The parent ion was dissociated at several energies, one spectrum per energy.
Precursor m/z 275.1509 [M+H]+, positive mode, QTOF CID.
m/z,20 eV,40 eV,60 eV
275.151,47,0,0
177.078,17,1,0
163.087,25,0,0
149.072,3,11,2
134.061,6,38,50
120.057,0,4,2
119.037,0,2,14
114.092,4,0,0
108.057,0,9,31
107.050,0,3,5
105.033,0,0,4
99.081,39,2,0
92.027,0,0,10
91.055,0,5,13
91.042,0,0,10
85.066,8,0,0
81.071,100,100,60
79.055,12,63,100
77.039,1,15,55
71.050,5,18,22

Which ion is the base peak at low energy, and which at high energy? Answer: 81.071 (C6H9+) and 79.055 (C6H7+), respectively.
Which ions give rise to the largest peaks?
177.078 C8H9N4O+; 119.037 C5H3N4+; 108.057 C5H6N3+; 99.081 C6H11O+; 91.055 C7H7+; 81.071 C6H9+; 79.055 C6H7+; 77.039 C6H5+
Formula:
C14H18N4O2
Compound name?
5-(3-methoxyphenyl)-2-[2-(oxolan-2-yl)ethyl]-2H-1,2,3,4-tetrazole
Proposed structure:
COc1cccc(-c2nnn(CCC3CCCO3)n2)c1
